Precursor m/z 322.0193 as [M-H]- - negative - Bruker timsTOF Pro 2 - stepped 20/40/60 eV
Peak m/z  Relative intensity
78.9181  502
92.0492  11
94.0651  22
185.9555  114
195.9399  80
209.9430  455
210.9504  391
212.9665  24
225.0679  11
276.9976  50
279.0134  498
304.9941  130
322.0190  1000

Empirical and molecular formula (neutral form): C13H14BrN3O2
Structure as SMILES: c1cc(Br)cc2nc(NCC3(CC(N)=O)CC3)oc12
